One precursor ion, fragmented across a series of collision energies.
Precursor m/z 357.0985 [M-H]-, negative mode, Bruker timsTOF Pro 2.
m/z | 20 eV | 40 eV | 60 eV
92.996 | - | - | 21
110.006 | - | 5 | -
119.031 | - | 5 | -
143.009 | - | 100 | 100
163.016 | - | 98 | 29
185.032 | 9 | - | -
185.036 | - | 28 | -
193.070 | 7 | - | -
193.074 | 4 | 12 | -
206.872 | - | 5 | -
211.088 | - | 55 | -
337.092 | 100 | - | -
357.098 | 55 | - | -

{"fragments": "337.092 C15H12F3N4O2-; 193.074 C8H9N4O2-; 163.016 C7H3F4-", "formula": "C15H14F4N4O2", "smiles": "FC(F)(F)c1ccc(F)c(C(=O)NCC2CCOC2c2ncn[nH]2)c1"}
